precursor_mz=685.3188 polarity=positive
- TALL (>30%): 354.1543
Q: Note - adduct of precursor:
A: [2M+Na]+
Q: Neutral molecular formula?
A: C16H21N5O3
Q: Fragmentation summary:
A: 354.1543 C16H21N5NaO3+
Q: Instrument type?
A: Bruker timsTOF Pro 2
Q: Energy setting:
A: 20/40/60 eV combined
Q: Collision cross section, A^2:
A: 252.6
